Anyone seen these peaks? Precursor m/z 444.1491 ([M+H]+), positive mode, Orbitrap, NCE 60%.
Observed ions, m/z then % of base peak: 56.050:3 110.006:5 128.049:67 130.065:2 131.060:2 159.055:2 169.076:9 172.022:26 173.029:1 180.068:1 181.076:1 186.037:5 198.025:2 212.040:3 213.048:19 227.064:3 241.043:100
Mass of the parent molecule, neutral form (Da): 443.1416. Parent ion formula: C24H22N5O2S+. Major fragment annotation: 241.043 C13H9N2OS+, 213.048 C12H9N2S+, 169.076 C11H9N2+. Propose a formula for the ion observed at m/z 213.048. C12H9N2S+. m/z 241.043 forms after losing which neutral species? C11H13N3O. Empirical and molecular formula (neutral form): C24H21N5O2S. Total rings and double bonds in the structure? 17. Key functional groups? amide, benzene ring, thiophene, pyrazole. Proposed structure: c1cccc(-n2c(=O)c(NC(=O)c3cc4c(C)nn(-c5ccccc5)c4s3)c(C)n2C)c1.
